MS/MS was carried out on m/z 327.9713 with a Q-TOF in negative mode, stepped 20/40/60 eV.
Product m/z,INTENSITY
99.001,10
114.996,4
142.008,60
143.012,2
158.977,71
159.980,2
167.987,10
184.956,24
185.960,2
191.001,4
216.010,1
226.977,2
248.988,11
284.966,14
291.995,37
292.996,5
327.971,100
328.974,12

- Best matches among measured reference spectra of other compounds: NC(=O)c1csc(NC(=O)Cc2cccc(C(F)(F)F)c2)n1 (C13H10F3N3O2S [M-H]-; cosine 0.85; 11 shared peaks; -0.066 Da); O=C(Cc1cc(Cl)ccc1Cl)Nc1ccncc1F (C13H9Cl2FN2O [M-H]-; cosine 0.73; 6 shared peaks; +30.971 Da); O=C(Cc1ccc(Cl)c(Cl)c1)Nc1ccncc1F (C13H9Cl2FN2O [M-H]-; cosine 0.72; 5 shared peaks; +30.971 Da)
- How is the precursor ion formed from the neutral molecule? [M-H]-
- Which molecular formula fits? C12H9Cl2N3O2S
- Which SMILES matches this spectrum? Clc1cccc(CC(=O)Nc2nc(C(N)=O)cs2)c1Cl
